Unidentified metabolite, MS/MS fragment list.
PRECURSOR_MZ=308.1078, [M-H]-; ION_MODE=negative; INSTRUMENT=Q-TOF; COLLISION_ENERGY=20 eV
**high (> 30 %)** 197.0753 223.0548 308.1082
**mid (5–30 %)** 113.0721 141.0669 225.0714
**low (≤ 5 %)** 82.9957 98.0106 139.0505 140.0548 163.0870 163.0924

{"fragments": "223.0548 C10H11N2O2S-, 197.0753 C9H13N2OS-, 141.0669 C6H9N2O2-", "formula": "C14H19N3O3S", "rdbe": "7", "groups": "amide; thiophene", "smiles": "C=CCNC(=O)C(=O)NCC(=O)NC(CC)c1cccs1"}
